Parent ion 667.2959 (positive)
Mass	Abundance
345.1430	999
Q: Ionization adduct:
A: [2M+Na]+
Q: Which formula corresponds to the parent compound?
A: C16H22N2O5
Q: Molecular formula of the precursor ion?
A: C32H44N4NaO10+
Q: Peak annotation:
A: 345.1430 C16H22N2NaO5+
Q: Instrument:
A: Bruker timsTOF Pro 2
Q: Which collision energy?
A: 20 eV
Q: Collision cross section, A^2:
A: 251.1
